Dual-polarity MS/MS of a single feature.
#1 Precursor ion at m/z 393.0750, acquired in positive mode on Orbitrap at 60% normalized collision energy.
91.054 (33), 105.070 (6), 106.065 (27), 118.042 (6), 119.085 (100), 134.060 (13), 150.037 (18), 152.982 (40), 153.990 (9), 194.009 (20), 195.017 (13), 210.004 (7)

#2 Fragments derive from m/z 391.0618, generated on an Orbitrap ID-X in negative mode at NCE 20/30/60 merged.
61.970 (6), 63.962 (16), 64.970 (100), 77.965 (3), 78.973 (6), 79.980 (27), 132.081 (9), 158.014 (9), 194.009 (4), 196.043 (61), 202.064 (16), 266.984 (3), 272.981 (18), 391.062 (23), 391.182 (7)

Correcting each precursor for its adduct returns 392.0677 from 393.0750 as [M+H]+, 392.0691 from 391.0618 as [M-H]-.
Q: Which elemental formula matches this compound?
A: C18H20N2O2S3
Q: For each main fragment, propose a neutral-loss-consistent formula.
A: from the [M-H]- precursor, 196.043 C9H10NO2S-
Q: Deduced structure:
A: Cc1ccc(C)c(CNS(=O)(=O)c2cc(-c3csc(C)n3)sc2C)c1
